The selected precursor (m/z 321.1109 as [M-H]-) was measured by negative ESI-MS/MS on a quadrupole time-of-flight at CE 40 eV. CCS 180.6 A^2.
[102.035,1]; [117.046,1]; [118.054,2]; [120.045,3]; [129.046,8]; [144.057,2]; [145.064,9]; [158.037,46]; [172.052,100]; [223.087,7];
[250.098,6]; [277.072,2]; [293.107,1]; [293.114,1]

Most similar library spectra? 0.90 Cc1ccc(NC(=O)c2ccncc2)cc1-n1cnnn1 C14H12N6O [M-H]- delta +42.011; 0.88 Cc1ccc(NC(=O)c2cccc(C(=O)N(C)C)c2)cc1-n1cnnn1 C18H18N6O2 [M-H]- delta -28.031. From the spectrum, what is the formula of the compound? C16H14N6O2. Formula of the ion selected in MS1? C16H13N6O2-. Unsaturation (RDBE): 13. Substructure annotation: amide; benzene ring. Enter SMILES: Cc1ccc(NC(=O)c2cccc(C(N)=O)c2)cc1-n1cnnn1.
